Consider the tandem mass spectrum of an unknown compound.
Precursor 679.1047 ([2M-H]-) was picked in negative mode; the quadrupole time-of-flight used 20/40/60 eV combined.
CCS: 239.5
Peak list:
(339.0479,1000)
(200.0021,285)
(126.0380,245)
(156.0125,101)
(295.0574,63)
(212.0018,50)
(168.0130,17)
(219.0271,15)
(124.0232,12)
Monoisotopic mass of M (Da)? 340.0551. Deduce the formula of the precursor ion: C28H31N4O8S4-. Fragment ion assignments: 339.0479 C14H15N2O4S2-; 212.0018 C8H6NO4S-; 200.0021 C7H6NO4S-; 156.0125 C6H6NO2S-; 126.0380 C6H8NS-. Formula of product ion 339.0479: C14H15N2O4S2-. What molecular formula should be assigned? C14H16N2O4S2. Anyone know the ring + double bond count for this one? 8. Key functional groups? carboxylic acid, sulfonamide, benzene ring, thiazole. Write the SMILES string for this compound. c1ccc(S(=O)(=O)NCCc2ncc(CC)s2)cc1C(=O)O.
